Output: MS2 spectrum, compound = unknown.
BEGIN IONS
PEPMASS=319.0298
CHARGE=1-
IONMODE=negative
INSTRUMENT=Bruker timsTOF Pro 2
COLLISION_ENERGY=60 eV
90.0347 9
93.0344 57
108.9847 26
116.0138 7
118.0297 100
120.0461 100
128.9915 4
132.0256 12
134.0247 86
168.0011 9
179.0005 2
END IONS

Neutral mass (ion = [M-H]-): 319.0298 + 1.0073 = 320.0371 Da.
With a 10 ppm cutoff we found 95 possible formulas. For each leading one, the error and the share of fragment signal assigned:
C12H11ClF2N2O4 -1.5 ppm, 100%
C15H10ClFN2O3 +2.1 ppm, 100%
C14H10FN2O4P +2.7 ppm, 100%
C13H9FN4O3S -2.7 ppm, 100%
C13H12ClF3N2S +2.8 ppm, 100%
Same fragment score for C15H10ClFN2O3 and C12H11ClF2N2O4; reported formula C15H10ClFN2O3 (error +2.1 ppm, RDBE 11).
Major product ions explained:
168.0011 C8H4ClFN-, loss of C7H5NO3
134.0247 C7H4NO2-, loss of C8H5ClFNO
132.0256 C8H3FN-, loss of C7H6ClNO3
118.0297 C7H4NO-, loss of C8H5ClFNO2
116.0138 C7H2NO-, loss of C8H7ClFNO2
108.9847 C6H2Cl-, loss of C9H7FN2O3
90.0347 C6H4N-, loss of C9H5ClFNO3
Bond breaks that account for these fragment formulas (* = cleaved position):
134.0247 *n1c(=O)oc2ccccc21
108.9847 *c1ccc(Cl)cc1*
It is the C15H10ClFN2O3 compound drawn as n1(CC(=O)Nc2ccc(Cl)cc2F)c(=O)oc2ccccc21.
